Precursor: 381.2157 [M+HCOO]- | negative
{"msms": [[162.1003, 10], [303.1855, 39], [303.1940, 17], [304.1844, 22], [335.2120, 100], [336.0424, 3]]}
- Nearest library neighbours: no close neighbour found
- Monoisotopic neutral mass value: 336.2161
- State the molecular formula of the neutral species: C17H28N4O3
- Connectivity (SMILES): COC1(CO)CCCN(C(=O)NCc2c(C3CCC3)cnn2C)C1
- Instrument: Bruker timsTOF Pro 2
- Collision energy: 20 eV
- Collision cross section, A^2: 190.6
